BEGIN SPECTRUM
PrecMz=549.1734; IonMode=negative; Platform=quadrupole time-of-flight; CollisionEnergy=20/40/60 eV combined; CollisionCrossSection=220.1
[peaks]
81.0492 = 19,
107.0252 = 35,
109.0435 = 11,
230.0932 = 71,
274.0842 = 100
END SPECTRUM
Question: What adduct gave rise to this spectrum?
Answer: [2M-H]-
Question: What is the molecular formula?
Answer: C13H13N3O4
Question: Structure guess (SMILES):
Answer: O=C(O)C1c2ccoc2CCN1C(=O)Cc1ccn[nH]1
